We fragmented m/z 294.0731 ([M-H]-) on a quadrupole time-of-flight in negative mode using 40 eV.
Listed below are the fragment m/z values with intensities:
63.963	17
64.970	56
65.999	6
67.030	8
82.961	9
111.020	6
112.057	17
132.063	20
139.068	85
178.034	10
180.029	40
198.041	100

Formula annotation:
C10H15F2N3O3S
Peak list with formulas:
198.041 C6H10F2NO2S-, 178.034 C6H9FNO2S-, 132.063 C6H8F2N-, 112.057 C6H7FN-, 67.030 C3H3N2-, 65.999 C3NO-, 64.970 HO2S-, 63.963 O2S-
What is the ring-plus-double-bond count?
4
Structure, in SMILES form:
Cc1onc(N)c1S(=O)(=O)NC1CCC(F)(F)CC1
